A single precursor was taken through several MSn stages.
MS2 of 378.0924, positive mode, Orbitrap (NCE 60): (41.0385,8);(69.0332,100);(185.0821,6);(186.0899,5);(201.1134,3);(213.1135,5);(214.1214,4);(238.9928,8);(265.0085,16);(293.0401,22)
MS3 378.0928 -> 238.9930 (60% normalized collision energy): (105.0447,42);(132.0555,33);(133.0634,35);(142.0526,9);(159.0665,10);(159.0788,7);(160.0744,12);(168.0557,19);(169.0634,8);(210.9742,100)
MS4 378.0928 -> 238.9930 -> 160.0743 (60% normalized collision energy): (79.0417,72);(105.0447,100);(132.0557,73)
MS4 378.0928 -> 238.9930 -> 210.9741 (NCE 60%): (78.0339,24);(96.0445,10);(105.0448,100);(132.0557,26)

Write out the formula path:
C16H21BrN5O+ -(C8H13NO)-> C8H8BrN4+ -(CH2N)-> C7H6BrN3+
Adduct: [M+H]+
Formula: C16H20BrN5O
Smiles: NC1CCCN(c2c(Br)cnc3[nH]cc(NC(=O)C4CC4)c23)C1
